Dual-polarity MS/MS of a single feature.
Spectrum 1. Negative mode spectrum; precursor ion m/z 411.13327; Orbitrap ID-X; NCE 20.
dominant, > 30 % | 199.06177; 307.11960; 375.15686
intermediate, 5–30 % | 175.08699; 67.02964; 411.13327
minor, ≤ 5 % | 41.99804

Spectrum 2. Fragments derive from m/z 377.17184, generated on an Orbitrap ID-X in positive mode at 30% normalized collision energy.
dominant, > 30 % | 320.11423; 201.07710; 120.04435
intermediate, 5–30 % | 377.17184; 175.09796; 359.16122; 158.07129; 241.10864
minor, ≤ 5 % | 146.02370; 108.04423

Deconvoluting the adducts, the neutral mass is 376.1639 from 411.13327 as [M+Cl]-; 376.1646 from 377.17184 as [M+H]+.
Q: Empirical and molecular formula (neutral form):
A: C20H20N6O2
Q: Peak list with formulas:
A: from the [M+Cl]- precursor, 375.15686 C20H19N6O2-; 307.11960 C17H15N4O2-; 199.06177 C10H7N4O-; 175.08699 C10H11N2O-; 67.02964 C3H3N2-
Q: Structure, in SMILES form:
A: O=C(NCc1cccnc1-n1ccnc1)Nc1cccc(C(=O)NC2CC2)c1
